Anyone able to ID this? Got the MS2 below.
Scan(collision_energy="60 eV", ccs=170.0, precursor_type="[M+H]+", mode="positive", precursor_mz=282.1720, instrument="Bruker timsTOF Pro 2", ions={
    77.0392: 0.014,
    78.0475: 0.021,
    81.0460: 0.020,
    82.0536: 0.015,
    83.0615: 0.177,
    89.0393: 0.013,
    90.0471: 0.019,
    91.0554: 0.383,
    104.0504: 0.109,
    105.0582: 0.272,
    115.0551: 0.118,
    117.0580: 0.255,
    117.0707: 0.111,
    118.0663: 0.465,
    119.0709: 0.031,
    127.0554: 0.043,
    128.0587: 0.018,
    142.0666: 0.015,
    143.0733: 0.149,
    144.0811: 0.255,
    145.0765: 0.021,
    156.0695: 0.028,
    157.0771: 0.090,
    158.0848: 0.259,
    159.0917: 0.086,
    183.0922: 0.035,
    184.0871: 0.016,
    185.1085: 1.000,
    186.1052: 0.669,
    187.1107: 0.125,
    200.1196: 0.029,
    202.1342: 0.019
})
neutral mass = 281.1640
fragments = 186.1052 C11H12N3+; 185.1085 C12H13N2+; 158.0848 C10H10N2+; 118.0663 C8H8N+; 117.0580 C8H7N+; 115.0551 C9H7+; 91.0554 C7H7+; 83.0615 C4H7N2+
formula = C16H19N5
rdbe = 10
smiles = Cc1nccn1-c1ccc(C(C)NCc2ncc[nH]2)cc1
name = [(1H-imidazol-2-yl)methyl]({1-[4-(2-methyl-1H-imidazol-1-yl)phenyl]ethyl})amine
